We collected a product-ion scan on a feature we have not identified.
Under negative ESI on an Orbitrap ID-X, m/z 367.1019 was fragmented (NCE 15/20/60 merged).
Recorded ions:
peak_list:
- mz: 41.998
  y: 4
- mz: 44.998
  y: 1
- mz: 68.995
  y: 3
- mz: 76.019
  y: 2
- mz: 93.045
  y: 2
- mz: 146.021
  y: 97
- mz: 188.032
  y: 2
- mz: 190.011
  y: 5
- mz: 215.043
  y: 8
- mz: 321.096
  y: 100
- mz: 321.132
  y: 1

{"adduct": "[M+HCOO]-", "formula": "C15H13F3N4O", "groups": "amide, pyridine, trifluoromethyl", "smiles": "O=C(NC1CN(c2ccccn2)C1)c1ccc(C(F)(F)F)nc1"}
